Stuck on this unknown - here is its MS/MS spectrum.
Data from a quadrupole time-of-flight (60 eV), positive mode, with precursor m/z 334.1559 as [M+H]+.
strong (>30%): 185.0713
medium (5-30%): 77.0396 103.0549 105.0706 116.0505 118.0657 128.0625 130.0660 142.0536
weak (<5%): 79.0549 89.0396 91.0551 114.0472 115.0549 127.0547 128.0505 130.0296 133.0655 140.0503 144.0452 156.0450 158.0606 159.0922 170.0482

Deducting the [M+H]+ adduct from the precursor gives 334.1559 - 1.0073 = 333.1486 Da.
48 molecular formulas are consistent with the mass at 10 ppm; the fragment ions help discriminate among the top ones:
C17H20FN3O3 -0.7 ppm, 100%
C20H19N3O2 +2.7 ppm, 100%
C15H20ClN7 +5.3 ppm, 100%
C13H16FN9O +7.3 ppm, 100%
Candidates C20H19N3O2 and C15H20ClN7 share identical fragment coverage; final call C20H19N3O2 (+2.7 ppm, RDBE 13).
Going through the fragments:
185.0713 C11H9N2O+, loss of C9H11NO
116.0505 C8H6N+, loss of C12H14N2O2
105.0706 C8H9+, loss of C12H11N3O2
103.0549 C8H7+, loss of C12H13N3O2
77.0396 C6H5+, loss of C14H15N3O2; phenyl
Fragment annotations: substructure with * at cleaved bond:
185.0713 *C(=O)c1cnn(C)c1-c1ccccc1
77.0396 *c1ccccc1
Output: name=N-[(1R,2S)-2-hydroxy-2,3-dihydro-1H-inden-1-yl]-1-methyl-5-phenyl-1H-pyrazole-4-carboxamide; formula=C20H19N3O2; smiles=Cn1ncc(C(=O)NC2c3ccccc3CC2O)c1-c1ccccc1
